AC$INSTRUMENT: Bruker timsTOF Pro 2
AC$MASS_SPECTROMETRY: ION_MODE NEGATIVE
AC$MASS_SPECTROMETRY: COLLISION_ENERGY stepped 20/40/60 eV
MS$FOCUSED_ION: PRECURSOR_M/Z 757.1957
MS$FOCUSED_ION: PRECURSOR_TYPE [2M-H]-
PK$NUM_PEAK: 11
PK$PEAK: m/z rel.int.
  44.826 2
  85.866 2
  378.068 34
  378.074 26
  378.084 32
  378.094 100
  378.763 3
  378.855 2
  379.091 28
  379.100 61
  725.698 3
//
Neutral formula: C17H21N3O3S2
